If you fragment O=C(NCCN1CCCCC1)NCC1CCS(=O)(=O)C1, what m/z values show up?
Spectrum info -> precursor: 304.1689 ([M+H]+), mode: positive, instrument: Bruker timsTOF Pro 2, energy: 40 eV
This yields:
99.056[3] (C4H7N2O+)
112.113[30] (C7H14N+)
125.071[2] (C6H9N2O+)
127.087[4] (C6H11N2O+)
129.139[6] (C7H17N2+)
133.032[17] (C5H9O2S+)
155.119[21] (C8H15N2O+)
219.080[100] (C8H15N2O3S+)
